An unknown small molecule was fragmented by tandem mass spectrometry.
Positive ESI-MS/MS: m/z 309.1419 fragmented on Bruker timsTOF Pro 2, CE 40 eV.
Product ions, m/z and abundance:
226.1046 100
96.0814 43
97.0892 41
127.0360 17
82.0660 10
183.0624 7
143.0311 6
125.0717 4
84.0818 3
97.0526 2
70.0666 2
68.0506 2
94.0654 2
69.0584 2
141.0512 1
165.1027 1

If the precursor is [M+H]+, then M = 309.1419 - 1.0073 = 308.1346 Da.
Even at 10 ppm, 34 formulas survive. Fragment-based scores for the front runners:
C11H16N8O3 +0.3 ppm, 100%
C13H19F3N2O3 -0.5 ppm, 100%
C9H18F2N8S +1.0 ppm, 100%
C16H18F2N2O2 +3.2 ppm, 100%
C9H15F3N8O +8.2 ppm, 100%
Candidates C16H18F2N2O2 and C11H16N8O3 share identical fragment coverage; final call C16H18F2N2O2 (+3.2 ppm, RDBE 8).
Fragments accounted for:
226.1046 C12H14F2NO+, loss of C4H5NO
183.0624 C10H9F2O+, loss of C6H10N2O
143.0311 C7H5F2O+, loss of C9H14N2O
127.0360 C7H5F2+, loss of C9H14N2O2
97.0892 C6H11N+, loss of C10H8F2NO2
96.0814 C6H10N+, loss of C10H9F2NO2
82.0660 C5H8N+, loss of C11H11F2NO2
Cleavage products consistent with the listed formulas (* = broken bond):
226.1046 *CN1CCC(Oc2ccc(F)cc2F)CC1
143.0311 *C(*)Oc1ccc(F)cc1F
97.0892 *CN1CCC(*)CC1
96.0814 *CN1CCC(*)CC1
The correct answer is 4-(2,4-difluorophenoxy)-1-[(5-methyl-1,2-oxazol-3-yl)methyl]piperidine, C16H18F2N2O2, SMILES Cc1cc(CN2CCC(Oc3ccc(F)cc3F)CC2)no1.
